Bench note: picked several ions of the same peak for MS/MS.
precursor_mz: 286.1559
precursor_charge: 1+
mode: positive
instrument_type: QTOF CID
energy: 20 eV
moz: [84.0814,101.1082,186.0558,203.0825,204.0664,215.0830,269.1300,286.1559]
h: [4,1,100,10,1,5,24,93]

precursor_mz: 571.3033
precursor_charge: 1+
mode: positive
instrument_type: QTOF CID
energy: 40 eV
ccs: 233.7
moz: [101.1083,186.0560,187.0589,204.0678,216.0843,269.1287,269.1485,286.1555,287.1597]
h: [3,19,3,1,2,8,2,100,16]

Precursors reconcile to 285.1486 from 286.1559 as [M+H]+, 285.1480 from 571.3033 as [2M+H]+.
FORMULA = C16H19N3O2
FRAGMENTS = from the [2M+H]+ precursor, 286.1555 C16H20N3O2+, 269.1287 C16H17N2O2+, 186.0560 C11H8NO2+
SMILES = Cc1c(C(=O)N2CCC(N)CC2)c(O)nc2ccccc12
